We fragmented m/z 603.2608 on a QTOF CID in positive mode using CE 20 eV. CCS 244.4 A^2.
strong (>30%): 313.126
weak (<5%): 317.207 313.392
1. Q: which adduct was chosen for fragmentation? [2M+Na]+
2. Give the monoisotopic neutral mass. 290.1354
3. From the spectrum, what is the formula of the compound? C12H17F3N4O
